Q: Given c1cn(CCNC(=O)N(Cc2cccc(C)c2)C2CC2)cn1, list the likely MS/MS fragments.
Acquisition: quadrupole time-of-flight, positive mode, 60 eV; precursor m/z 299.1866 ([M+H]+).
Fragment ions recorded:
77.0385;23%(C6H5+)  79.0542;24%(C6H7+)  103.0545;16%(C8H7+)  105.0702;100%(C8H9+)
CCS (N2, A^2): 164.2
